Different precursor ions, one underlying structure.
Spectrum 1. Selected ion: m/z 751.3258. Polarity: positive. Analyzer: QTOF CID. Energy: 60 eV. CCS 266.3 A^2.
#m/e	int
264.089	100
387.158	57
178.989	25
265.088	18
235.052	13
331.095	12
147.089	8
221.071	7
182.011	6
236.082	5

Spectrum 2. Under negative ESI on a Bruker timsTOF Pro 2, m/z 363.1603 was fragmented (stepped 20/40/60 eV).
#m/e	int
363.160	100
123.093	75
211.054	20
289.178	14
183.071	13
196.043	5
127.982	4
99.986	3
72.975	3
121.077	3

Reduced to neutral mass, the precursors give 364.1683 from 751.3258 as [2M+Na]+, 364.1676 from 363.1603 as [M-H]-.
What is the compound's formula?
C16H24N6O2S
Write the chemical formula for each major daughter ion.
from the [2M+Na]+ precursor, 264.089 C9H15N5NaOS+; 182.011 C3H5N5NaOS+; 178.989 C5H4N2NaO2S+; 147.089 C7H12N2Na+
Structure, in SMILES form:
CC(C)(C)c1cc(NC(=O)CSc2nnnn2C2CCCCC2)on1
Identified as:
N-(3-tert-butyl-1,2-oxazol-5-yl)-2-[(1-cyclohexyl-1H-1,2,3,4-tetrazol-5-yl)sulfanyl]acetamide
